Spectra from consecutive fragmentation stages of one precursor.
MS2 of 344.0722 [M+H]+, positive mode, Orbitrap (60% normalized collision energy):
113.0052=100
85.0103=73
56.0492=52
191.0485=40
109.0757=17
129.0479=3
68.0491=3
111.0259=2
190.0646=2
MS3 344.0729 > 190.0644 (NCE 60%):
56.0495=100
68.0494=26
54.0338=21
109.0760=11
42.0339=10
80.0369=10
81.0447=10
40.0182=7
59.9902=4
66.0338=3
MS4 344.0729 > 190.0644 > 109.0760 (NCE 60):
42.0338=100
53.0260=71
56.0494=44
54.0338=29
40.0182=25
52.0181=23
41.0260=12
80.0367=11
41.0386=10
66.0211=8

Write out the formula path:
C13H18N3O4S2+ -(C7H6O2S)-> C6H12N3O2S+ -(H3NO2S)-> C6H9N2+
1. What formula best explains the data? C13H17N3O4S2
2. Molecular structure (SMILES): CCn1cc(S(=O)(=O)NC(CC(=O)O)c2ccsc2)nc1C
